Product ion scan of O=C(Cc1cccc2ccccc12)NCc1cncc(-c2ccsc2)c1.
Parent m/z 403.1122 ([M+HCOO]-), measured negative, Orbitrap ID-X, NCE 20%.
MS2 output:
44.998=100
141.071=12 C11H9-
357.108=9 C22H17N2OS-
78.986=8
273.072=2
94.981=2
